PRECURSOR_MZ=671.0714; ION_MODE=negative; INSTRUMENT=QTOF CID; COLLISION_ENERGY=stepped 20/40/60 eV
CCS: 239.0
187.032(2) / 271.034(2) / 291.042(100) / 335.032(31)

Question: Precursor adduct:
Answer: [2M-H]-
Question: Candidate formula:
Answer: C12H11F3N2O4S
Question: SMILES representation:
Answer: O=C(NC1CCN(CC(F)(F)F)C1=O)c1ccc(C(=O)O)s1
